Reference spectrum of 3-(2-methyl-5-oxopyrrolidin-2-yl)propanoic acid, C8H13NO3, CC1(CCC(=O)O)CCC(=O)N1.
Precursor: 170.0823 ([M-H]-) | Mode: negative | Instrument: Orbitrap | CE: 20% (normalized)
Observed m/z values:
41.9981, 6 [CNO-] / 96.0452, 2 [C5H6NO-] / 110.0608, 16 [C6H8NO-] / 126.0921, 78 [C7H12NO-] / 152.0714, 3 [C8H10NO2-] / 170.0820, 100 [C8H12NO3-]
